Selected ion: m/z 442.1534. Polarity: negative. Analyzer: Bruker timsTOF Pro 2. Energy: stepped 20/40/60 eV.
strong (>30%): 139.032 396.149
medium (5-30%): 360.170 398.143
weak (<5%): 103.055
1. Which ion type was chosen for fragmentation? [M+HCOO]-
2. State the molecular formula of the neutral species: C22H24ClN3O2
3. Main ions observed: 396.149 C22H23ClN3O2-, 360.170 C22H22N3O2-, 139.032 C8H8Cl-
4. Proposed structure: CC(C(=O)NCC1CC(=O)N(C2CC2)C1c1ccncc1)c1ccccc1Cl
5. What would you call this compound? rac-2-(2-chlorophenyl)-N-{[(2R,3S)-1-cyclopropyl-5-oxo-2-(pyridin-4-yl)pyrrolidin-3-yl]methyl}propanamide
